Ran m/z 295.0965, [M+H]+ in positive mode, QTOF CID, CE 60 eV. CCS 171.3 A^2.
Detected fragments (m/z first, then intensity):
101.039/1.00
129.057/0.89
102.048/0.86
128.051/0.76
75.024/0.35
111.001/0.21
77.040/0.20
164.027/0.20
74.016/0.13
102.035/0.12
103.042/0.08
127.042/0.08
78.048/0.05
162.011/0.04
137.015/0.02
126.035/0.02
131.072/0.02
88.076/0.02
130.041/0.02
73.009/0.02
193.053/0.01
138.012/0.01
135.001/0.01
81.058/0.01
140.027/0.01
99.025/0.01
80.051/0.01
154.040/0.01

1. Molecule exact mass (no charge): 294.0884
2. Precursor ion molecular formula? C13H16ClN4O2+
3. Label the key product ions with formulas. 111.001 C6H4Cl+, 77.040 C6H5+, 75.024 C6H3+
4. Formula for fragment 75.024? C6H3+
5. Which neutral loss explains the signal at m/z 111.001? C7H12N4O2
6. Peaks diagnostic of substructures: 77.040 = phenyl
7. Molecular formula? C13H15ClN4O2
8. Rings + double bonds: 8
9. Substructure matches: carboxylic acid; tertiary amine; benzene ring; aryl chloride
10. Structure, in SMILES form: CC(C(=O)O)N(C)Cc1cn(-c2ccc(Cl)cc2)nn1
